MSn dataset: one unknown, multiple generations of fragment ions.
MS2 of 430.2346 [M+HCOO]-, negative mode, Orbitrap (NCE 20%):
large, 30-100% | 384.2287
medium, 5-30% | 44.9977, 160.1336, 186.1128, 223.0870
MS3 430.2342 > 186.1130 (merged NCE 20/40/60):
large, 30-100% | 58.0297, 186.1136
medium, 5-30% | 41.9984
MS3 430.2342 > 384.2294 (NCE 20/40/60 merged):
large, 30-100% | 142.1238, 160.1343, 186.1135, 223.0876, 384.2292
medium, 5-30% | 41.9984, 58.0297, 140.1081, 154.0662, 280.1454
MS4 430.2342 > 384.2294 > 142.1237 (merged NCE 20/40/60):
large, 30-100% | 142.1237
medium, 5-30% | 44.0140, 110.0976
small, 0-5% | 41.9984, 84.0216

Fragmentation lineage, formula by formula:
C23H32N3O5- -(C14H16N2O2)-> C9H16NO3-
C23H32N3O5- -(CH2O2)-> C22H30N3O3- -(C14H14N2O2)-> C8H16NO-
1. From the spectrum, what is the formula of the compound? C22H31N3O3
2. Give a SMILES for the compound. CC(NC(=O)NC(CO)CC(O)C(C)(C)C)c1ccc(-c2ccncc2)cc1
